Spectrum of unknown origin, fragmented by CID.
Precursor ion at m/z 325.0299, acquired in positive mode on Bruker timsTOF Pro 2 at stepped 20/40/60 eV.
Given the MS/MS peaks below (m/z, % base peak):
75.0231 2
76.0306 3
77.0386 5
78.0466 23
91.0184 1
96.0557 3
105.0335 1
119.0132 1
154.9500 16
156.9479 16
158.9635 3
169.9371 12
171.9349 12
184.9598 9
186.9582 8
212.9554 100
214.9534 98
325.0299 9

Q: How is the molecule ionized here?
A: [M+H]+
Q: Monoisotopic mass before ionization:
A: 324.0222
Q: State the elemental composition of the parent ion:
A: C12H14BrN4O2+
Q: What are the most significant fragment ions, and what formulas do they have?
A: 212.9554 C8H6BrO2+; 184.9598 C7H6BrO+; 154.9500 C6H4Br+; 78.0466 C6H6+; 77.0386 C6H5+
Q: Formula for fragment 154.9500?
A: C6H4Br+
Q: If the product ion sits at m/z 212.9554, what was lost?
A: C4H8N4
Q: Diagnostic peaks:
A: 77.0386 = phenyl
Q: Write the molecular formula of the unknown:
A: C12H13BrN4O2
Q: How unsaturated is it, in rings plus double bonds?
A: 8
Q: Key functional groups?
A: amide; methoxy; benzene ring; aryl bromide
Q: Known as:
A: 3-bromo-4-methoxy-N-[(1-methyl-1H-1,2,4-triazol-5-yl)methyl]benzamide
Q: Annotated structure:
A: COc1ccc(C(=O)NCc2ncnn2C)cc1Br
